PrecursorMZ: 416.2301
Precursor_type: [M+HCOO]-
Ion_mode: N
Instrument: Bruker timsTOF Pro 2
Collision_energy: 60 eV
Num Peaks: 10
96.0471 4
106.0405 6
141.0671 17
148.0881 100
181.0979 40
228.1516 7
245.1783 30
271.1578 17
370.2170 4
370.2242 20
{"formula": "C20H29N5O2", "smiles": "Cc1cc(N2CCC(C)(NC(=O)CN3CCCC3=O)CC2)nc(C2CC2)n1"}
